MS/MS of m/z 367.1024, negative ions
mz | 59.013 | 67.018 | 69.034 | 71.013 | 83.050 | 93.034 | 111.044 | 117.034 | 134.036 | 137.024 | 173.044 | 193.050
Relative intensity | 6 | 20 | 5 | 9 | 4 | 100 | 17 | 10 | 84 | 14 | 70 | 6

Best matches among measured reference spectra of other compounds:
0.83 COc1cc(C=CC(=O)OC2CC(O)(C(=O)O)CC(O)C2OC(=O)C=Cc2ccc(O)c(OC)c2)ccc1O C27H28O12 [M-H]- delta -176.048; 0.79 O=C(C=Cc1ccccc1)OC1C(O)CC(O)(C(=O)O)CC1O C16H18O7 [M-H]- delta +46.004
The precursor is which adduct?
[M-H]-
What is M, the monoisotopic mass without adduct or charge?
368.1107
Which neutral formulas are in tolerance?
C9H23F2N4O5PS (+0.5 ppm), C20H18FN2O2P (+1.9 ppm), C17H20O9 (-2.9 ppm); 67 CHNOPSFCl formulas within 5 ppm
What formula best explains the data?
C17H20O9
Compound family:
Alcohols and polyols
Metabolite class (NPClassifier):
Shikimates and Phenylpropanoids / Phenylpropanoids (C6-C3) / Cinnamic acids and derivatives
Annotation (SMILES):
COc1cc(C=CC(=O)OC2C(O)CC(O)(C(=O)O)CC2O)ccc1O
What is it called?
4-Feruloylquinic acid
Where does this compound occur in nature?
Coffea canephora, Coffea arabica
Instrument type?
Orbitrap ID-X
CE:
60% (normalized)
